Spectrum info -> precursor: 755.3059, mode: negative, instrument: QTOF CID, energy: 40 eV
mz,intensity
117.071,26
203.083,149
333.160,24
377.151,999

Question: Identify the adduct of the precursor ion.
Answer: [2M-H]-
Question: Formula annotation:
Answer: C22H22N2O4
Question: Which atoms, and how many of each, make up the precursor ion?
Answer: C44H43N4O8-
Question: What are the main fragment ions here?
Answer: 377.151 C22H21N2O4-; 203.083 C11H11N2O2-
Question: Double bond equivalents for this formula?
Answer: 13
Question: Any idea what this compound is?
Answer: rac-(3R,4R)-1-[3-(2-oxopyrrolidin-1-yl)benzoyl]-4-phenylpyrrolidine-3-carboxylic acid
Question: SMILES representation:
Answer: O=C(O)C1CN(C(=O)c2cccc(N3CCCC3=O)c2)CC1c1ccccc1
